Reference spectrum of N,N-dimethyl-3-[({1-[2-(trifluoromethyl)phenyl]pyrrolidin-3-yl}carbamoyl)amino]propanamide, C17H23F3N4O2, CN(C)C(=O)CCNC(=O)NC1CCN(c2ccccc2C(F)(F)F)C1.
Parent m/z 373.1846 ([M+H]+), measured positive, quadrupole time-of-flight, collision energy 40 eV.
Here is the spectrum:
strong (>30%): 257.0902 [C12H12F3N2O+] 214.0846 [C11H11F3N+] 143.0826 [C6H11N2O2+] 100.0761 [C5H10NO+]
medium (5-30%): 237.0845 231.1115 [C11H14F3N2+] 212.0686 [C11H9F3N+] 194.0788 172.0372 [C8H5F3N+] 117.1031 [C5H13N2O+] 72.0451 [C3H6NO+]
weak (<5%): 211.1048 174.0722 171.0928 125.0716 88.0761 [C4H10NO+]
Ion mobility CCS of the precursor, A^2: 182.8
